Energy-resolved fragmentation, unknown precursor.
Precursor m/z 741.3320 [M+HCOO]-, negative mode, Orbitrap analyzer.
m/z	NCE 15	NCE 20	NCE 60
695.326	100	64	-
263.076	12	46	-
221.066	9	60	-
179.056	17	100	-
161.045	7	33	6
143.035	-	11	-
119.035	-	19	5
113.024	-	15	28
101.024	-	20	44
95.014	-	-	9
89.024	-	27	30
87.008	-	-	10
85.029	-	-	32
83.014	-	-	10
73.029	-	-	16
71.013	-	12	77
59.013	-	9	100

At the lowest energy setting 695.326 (C35H51O14-) is the base peak; at the highest, 59.013 (C2H3O2-) is.
Fragments	695.326 C35H51O14-, 263.076 C10H15O8-, 221.066 C8H13O7-, 179.056 C6H11O6-, 161.045 C6H9O5-, 143.035 C6H7O4-, 119.035 C4H7O4-, 113.024 C5H5O3-
Formula	C35H52O14
Smiles	CC12CCC(OC3OC(CO)C(O)C(OC4OC(CO)C(O)C(O)C4O)C3O)CC1=CCC1C2CCC2(C)C(=C3COC(=O)C3)CCC12O
